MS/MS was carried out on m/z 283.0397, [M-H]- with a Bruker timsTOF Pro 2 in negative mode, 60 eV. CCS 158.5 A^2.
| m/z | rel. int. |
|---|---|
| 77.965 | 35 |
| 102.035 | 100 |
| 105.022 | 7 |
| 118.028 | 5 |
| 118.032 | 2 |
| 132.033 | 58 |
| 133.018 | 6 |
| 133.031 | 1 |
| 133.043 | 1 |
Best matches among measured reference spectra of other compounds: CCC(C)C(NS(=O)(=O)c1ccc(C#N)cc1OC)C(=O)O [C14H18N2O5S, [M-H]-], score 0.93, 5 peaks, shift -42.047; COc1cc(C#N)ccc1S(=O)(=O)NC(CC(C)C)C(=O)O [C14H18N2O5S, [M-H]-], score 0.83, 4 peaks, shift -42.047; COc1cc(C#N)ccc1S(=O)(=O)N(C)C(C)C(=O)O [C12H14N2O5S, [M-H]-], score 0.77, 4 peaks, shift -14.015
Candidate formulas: C11H12N2O5S (+1.0 ppm), C9H9ClF4N4 (+6.3 ppm), C7H6ClFN10 (+7.1 ppm), C8H14Cl2N4O3 (+9.4 ppm), C10H13N4O2PS (-9.5 ppm); 52 CHNOPSFCl formulas within 10 ppm
Suggest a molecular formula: C11H12N2O5S
Molecular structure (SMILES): O=S(=O)(NC(C)C(=O)O)c1ccc(C#N)cc1OC
What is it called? (2S)-2-(4-cyano-2-methoxybenzenesulfonamido)propanoic acid
